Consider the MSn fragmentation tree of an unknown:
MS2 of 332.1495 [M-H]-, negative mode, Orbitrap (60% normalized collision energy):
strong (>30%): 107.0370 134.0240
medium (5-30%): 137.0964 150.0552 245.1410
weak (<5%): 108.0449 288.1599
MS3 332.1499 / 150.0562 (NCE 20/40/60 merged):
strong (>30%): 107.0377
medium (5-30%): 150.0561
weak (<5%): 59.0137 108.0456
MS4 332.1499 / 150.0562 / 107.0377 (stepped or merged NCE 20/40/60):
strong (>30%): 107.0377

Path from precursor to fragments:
C18H22NO5-, minus C10H14O3 gives C8H8NO2-, minus C2H3O gives C6H5NO-
{"formula": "C18H23NO5", "smiles": "CC(=O)Oc1ccc(NC(=O)CCC2CCCCC2)c(C(=O)O)c1"}
